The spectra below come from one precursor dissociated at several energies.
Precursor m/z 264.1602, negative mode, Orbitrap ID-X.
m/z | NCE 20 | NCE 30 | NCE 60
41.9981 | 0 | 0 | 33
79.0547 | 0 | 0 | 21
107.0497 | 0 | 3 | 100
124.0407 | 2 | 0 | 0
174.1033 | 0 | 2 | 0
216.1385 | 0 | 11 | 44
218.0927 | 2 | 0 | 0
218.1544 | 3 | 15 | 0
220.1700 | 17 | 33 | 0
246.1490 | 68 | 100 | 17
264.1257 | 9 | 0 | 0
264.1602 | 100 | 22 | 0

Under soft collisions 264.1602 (C15H22NO3-) leads; under hard collisions 107.0497 (C7H7O-) leads.
- Adduct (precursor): [M-H]-
- Which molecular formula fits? C15H23NO3
- Structure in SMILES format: C1(C(=O)NC2CCC(C)CC2)CC=CCC1C(=O)O
